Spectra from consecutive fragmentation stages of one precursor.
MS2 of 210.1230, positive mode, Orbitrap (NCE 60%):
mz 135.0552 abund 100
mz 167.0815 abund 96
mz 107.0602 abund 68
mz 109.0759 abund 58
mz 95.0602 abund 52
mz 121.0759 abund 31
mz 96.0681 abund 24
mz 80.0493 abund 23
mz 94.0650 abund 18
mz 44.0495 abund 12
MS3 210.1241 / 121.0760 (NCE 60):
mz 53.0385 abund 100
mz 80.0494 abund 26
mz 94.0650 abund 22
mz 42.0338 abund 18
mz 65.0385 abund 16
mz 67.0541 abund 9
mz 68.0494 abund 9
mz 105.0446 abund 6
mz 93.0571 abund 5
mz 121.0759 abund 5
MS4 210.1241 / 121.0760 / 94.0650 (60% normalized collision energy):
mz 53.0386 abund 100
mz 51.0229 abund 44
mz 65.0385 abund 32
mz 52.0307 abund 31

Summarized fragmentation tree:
C10H16N3O2+, minus C3H7NO2 gives C7H9N2+, minus CHN gives C6H8N+
Adduct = [M+H]+
Formula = C10H15N3O2
Smiles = O=C(OC)C1CNCC1c1cncn1C
